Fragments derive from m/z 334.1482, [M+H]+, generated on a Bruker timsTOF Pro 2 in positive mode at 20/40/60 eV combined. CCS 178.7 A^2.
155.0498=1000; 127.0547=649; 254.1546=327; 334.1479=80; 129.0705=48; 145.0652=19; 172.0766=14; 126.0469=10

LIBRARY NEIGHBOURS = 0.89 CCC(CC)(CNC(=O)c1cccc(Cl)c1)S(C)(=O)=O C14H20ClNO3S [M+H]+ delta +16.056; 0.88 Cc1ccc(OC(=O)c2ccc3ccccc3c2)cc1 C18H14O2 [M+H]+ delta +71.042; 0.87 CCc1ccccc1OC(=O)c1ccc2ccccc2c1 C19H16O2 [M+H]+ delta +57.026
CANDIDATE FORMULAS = C18H21ClFN3 (+0.4 ppm), C18H23NO3S (+3.2 ppm), C10H19N7O6 (+3.7 ppm), C8H21F2N7O3S (+4.4 ppm), C13H23F4NO2S (+7.1 ppm); 45 CHNOPSFCl formulas within 10 ppm
FORMULA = C18H23NO3S
GROUPS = amide; sulfone; benzene ring
SMILES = CCC(CC)(CNC(=O)c1ccc2ccccc2c1)S(C)(=O)=O
